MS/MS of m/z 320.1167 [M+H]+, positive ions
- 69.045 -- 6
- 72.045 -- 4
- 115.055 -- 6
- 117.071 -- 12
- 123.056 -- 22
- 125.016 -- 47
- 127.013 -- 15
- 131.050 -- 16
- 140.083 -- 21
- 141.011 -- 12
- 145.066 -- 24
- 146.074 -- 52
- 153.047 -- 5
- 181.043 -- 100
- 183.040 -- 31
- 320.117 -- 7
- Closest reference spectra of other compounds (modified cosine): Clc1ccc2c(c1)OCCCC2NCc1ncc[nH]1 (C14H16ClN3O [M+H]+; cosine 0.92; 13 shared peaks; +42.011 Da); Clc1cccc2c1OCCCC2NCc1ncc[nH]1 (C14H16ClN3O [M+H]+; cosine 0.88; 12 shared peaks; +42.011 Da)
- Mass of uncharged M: 319.1088
- Composition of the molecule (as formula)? C16H18ClN3O2
- Identify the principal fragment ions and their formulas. 181.043 C10H10ClO+; 145.066 C10H9O+; 125.016 C7H6Cl+
- Note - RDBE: 9
- Proposed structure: O=C(CCn1cccn1)NC1CCCOc2cc(Cl)ccc21
- Instrument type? Bruker timsTOF Pro 2
- CE: 20/40/60 eV combined
- Collision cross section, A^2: 178.6
